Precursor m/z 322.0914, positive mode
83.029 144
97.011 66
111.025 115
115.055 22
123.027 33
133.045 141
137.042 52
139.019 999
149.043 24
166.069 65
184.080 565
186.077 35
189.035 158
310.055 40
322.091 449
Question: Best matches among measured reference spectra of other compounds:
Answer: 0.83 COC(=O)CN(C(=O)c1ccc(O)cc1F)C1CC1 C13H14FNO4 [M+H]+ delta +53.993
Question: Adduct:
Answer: [M+H]+
Question: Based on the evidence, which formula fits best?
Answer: C16H16FNO3S
Question: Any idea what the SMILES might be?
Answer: O=C(c1ccc(F)cc1O)N1CC(CO)C(c2ccsc2)C1
Question: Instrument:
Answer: Bruker timsTOF Pro 2
Question: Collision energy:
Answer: stepped 20/40/60 eV
Question: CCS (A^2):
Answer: 173.0
